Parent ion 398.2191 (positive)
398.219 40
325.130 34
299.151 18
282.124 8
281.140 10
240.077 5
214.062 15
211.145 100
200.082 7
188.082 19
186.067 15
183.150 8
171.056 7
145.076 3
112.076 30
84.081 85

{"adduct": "[M+H]+", "neutral_mass": "397.2114", "formula": "C21H27N5O3", "smiles": "CC(C)CNC(=O)N1CCCC(C(=O)Nc2ccc(Oc3ncccn3)cc2)C1", "instrument": "Bruker timsTOF Pro 2", "collision_energy": "20/40/60 eV combined", "ccs": "208.5"}
